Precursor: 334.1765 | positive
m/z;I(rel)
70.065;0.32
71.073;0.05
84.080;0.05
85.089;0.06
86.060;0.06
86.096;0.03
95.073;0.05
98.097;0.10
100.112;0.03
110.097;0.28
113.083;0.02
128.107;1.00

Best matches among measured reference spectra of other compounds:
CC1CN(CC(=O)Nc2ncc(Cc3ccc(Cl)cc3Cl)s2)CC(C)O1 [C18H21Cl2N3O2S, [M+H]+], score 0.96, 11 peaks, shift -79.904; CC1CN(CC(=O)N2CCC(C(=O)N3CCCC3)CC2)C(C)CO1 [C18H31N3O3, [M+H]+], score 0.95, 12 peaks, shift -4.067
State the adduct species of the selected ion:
[M+H]+
Which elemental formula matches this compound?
C17H23N3O4
Which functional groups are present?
methoxy, tertiary amine, benzene ring, morpholine
Proposed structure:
COc1ccc(-c2noc(CN3CC(C)OCC3C)n2)cc1OC
Instrument:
Bruker timsTOF Pro 2
Energy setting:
60 eV
CCS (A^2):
186.8
